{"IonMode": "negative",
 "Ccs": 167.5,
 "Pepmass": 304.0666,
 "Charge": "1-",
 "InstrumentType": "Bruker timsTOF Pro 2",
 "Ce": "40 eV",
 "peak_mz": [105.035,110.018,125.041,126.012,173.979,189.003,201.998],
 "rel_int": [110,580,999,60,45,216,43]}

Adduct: [M-H]-
Formula: C12H16FNO5S
Smiles: O=S(=O)(c1ccc(OC)c(F)c1)N(CCC)CC(=O)O
